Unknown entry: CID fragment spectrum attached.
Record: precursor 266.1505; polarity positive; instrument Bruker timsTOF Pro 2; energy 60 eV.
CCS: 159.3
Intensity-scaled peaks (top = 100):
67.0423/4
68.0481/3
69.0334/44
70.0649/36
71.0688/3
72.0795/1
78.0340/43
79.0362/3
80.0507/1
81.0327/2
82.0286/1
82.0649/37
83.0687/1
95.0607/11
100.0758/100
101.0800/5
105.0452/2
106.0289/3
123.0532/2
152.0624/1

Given [M+H]+, one obtains M = 266.1505 - 1.0073 = 265.1432 Da.
Of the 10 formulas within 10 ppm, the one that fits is C13H19N3O3 (+2.2 ppm, RDBE 6).
Peak-by-peak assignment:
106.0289 C6H4NO+, loss of C7H16N2O2
100.0758 C5H10NO+, loss of C8H10N2O2
95.0607 C5H7N2+, loss of C8H13NO3
82.0649 C5H8N+, loss of C8H12N2O3
78.0340 C5H4N+, loss of C8H16N2O3
70.0649 C4H8N+, loss of C9H12N2O3
69.0334 C4H5O+, loss of C9H15N3O2
67.0423 C4H5N+, loss of C9H15N2O3
Substructure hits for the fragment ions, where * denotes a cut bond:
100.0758 *NC1(*)CCOCC1
69.0334 *C(=O)C1CC1
The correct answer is N-[4-(3-ethyl-1,2,4-oxadiazol-5-yl)oxan-4-yl]cyclopropanecarboxamide, C13H19N3O3, SMILES CCc1noc(C2(NC(=O)C3CC3)CCOCC2)n1.
